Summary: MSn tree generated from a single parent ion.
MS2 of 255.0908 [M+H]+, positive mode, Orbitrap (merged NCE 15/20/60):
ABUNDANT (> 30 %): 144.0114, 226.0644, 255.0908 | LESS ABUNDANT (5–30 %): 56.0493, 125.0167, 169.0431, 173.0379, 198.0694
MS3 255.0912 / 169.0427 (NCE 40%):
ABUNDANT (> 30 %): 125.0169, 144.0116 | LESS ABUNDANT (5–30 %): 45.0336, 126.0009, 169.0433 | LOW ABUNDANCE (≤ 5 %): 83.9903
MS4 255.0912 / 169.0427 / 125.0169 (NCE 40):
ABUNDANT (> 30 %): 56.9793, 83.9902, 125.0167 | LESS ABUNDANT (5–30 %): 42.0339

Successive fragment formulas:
C10H15N4O2S+, minus C3H6N2O gives C7H9N2OS+, minus C2H4O gives C5H5N2S+
{"formula": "C10H14N4O2S", "smiles": "NCCc1nc(C(=O)N2CCNC(=O)C2)cs1"}
